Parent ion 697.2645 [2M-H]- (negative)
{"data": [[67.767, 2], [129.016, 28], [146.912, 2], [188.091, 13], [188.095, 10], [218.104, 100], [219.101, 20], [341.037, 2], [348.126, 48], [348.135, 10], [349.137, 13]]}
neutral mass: 349.1350
formula: C16H17F2N5O2
groups: alcohol, benzene ring, pyrimidine, aryl fluoride
smiles: CCc1cc(NCC(O)COc2ccc(F)c(F)c2)n2ncnc2n1
instrument: Bruker timsTOF Pro 2
collision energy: 40 eV
ccs: 255.3
